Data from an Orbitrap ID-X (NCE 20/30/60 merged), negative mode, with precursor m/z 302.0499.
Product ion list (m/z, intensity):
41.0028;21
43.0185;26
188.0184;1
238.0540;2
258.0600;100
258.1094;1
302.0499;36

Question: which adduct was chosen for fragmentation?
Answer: [M-H]-
Question: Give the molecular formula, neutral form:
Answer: C12H14FNO5S
Question: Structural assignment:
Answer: C1C(C(=O)O)OCCN1S(=O)(=O)c1cccc(C)c1F
